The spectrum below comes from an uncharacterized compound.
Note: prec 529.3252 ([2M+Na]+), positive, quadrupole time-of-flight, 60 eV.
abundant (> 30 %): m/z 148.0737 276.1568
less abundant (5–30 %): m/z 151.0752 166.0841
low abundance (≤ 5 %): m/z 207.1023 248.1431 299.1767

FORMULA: C14H23NO3
SMILES: CC(CN(C(=O)C1CCCCC1)C1CC1)C(=O)O
